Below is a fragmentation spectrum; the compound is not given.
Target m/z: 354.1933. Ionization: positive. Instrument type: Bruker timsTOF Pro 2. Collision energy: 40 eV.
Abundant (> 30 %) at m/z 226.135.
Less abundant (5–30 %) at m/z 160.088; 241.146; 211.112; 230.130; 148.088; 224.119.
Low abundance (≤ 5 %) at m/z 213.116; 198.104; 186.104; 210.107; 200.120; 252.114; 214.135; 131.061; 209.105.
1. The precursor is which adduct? [M+H]+
2. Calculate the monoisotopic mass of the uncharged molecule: 353.1852
3. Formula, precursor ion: C19H24N5O2+
4. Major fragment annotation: 241.146 C14H17N4+, 226.135 C14H16N3+, 160.088 C9H10N3+
5. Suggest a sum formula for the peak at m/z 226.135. C14H16N3+
6. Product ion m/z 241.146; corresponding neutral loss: C5H7NO2
7. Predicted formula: C19H23N5O2
8. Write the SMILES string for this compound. c1c(C)nc(N2CCCC(O)(Cc3nc(C4CC4)no3)C2)c(C#N)c1C
